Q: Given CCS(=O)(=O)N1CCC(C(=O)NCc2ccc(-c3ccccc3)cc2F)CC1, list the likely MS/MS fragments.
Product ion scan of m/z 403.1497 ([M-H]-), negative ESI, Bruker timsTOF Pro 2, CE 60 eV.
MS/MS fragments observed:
78.973=468 HNO2S-;
79.980=999 H2NO2S-;
93.002=251 C2H5O2S-;
108.012=500 C2H6NO2S-;
148.044=190 C5H10NO2S-;
151.056=680 C12H7-;
178.067=263 C10H9FNO-;
207.070=287
CCS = 200.5
